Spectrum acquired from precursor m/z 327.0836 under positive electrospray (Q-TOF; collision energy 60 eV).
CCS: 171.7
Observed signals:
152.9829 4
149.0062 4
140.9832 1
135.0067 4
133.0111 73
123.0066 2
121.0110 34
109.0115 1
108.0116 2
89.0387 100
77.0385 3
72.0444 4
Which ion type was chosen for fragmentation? [M+H]+. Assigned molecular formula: C14H18N2O3S2. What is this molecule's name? (2R)-2-(1-benzothiophene-2-sulfonamido)-N,N-dimethylbutanamide. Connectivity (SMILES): c1ccc2sc(S(=O)(=O)NC(CC)C(=O)N(C)C)cc2c1.
